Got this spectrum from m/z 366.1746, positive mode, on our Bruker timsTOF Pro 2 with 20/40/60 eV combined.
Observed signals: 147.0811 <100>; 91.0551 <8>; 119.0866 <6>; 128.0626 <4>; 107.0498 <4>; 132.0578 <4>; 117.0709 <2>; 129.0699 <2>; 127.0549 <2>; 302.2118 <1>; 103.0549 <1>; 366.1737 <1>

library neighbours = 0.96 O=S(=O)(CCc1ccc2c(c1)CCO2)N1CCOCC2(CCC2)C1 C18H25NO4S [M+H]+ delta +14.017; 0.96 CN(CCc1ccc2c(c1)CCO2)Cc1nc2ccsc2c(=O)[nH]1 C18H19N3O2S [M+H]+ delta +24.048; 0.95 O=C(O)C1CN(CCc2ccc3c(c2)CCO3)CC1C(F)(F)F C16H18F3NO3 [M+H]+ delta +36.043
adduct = [M+H]+
formula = C19H27NO4S
diagnostic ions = 107.0498 = hydroxybenzyl, 91.0551 = benzyl/tropylium
rdbe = 7
smiles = CCOC1CC2(CCN(S(=O)(=O)CCc3ccc4c(c3)CCO4)C2)C1
